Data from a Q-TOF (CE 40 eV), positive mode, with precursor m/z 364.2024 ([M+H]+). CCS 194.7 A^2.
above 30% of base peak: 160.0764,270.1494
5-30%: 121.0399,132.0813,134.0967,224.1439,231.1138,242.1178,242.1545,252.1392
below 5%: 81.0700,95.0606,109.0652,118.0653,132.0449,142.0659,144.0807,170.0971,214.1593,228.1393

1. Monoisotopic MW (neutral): 363.1947
2. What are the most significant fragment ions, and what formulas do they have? 270.1494 C17H20NO2+; 252.1392 C17H18NO+; 242.1545 C16H20NO+; 242.1178 C15H16NO2+; 231.1138 C13H15N2O2+; 224.1439 C16H18N+; 160.0764 C10H10NO+; 132.0813 C9H10N+
3. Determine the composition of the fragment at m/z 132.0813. C9H10N+
4. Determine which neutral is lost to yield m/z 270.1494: C5H6N2
5. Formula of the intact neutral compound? C22H25N3O2
6. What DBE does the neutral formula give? 12
7. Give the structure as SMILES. CC1Cc2ccccc2N1C(=O)C1CCCCC1C(=O)Nc1ccncc1
